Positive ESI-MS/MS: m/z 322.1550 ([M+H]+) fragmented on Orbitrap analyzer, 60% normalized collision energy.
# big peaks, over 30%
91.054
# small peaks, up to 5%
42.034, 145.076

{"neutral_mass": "321.1477", "formula": "C19H19N3O2", "rdbe": "12", "smiles": "C1C(n2cnc3ccccc32)CN1C(=O)COCc1ccccc1"}
